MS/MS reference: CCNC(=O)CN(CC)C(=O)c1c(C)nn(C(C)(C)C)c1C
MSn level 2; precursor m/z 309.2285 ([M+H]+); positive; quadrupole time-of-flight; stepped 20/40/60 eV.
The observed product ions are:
123.056: 100; 131.119: 12; 179.119: 9
180.116: 3; 208.109: 36; 309.230: 2
Collision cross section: 180.1
